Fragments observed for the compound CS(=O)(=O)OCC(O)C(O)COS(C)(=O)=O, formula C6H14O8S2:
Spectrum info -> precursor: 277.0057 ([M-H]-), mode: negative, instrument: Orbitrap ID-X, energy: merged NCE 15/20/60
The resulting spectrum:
LESS ABUNDANT, 5 to 30%: 124.016, 187.978
ABUNDANT, over 30%: 79.957, 94.980
